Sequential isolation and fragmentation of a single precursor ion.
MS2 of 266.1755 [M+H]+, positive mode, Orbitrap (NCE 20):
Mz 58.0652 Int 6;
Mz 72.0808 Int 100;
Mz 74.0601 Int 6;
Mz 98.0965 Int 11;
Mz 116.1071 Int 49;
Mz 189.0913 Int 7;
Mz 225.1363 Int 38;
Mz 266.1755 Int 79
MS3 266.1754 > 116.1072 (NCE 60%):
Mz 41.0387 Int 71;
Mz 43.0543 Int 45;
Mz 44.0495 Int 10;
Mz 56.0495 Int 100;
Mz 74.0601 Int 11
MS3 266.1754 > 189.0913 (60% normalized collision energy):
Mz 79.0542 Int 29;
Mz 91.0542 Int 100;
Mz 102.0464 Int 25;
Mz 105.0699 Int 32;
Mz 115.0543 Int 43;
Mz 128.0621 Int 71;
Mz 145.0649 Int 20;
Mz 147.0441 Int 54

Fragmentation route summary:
C15H24NO3+ -(C9H10O2)-> C6H14NO+
C15H24NO3+ -(C3H11NO)-> C12H13O2+
FORMULA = C15H23NO3
SMILES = OC(CNC(C)C)COc1ccccc1OCC=C
NAME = oxprenolol
